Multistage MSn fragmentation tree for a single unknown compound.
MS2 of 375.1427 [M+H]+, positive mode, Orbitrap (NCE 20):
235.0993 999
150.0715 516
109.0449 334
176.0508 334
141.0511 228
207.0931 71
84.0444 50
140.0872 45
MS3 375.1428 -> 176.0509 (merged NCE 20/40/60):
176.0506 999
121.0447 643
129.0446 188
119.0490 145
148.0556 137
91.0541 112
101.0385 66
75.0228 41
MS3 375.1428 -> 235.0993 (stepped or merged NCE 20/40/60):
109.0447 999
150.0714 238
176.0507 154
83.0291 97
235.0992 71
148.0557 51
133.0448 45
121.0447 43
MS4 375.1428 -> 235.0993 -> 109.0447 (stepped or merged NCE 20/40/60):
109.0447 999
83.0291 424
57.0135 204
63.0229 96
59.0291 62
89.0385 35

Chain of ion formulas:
C19H18F3N4O+ -(C9H11F2N3)-> C10H7FNO+
C19H18F3N4O+ -(C8H6F2)-> C11H12FN4O+ -(C4H6N4O)-> C7H6F+
Which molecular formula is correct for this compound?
C19H17F3N4O
Can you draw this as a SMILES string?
CC(c1ccc(F)c(F)c1)N(C)C(=O)c1cn(Cc2cccc(F)c2)nn1
